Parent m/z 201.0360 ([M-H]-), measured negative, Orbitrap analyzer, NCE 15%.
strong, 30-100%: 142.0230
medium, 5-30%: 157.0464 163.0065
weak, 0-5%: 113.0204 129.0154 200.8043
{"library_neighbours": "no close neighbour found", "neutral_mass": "202.0442", "candidate_formulas": "C5H7FN6S (-2.1 ppm), C7H10F4S (-3.3 ppm), C9H8F2O3 (-4.3 ppm); 6 CHNOPSFCl formulas within 5 ppm", "formula": "C9H8F2O3", "smiles": "COC(C(=O)O)c1cc(F)cc(F)c1", "name": "2-(3,5-difluorophenyl)-2-methoxyacetic acid"}
